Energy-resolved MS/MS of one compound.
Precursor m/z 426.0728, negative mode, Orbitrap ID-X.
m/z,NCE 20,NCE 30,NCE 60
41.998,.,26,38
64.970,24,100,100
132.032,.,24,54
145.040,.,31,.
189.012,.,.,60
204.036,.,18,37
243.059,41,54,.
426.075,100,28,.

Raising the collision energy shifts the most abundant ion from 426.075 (C21H14F2N3O3S-) to 64.970 (HO2S-).
PRECURSOR_TYPE:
[M-H]-
Anyone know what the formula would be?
C21H15F2N3O3S
Identify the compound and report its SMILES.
O=S(=O)(NCc1ccc(F)cc1)c1ccccc1-c1nc(-c2ccc(F)cc2)no1
Known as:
2-[3-(4-FLUOROPHENYL)-1,2,4-OXADIAZOL-5-YL]-N-[(4-FLUOROPHENYL)METHYL]BENZENE-1-SULFONAMIDE
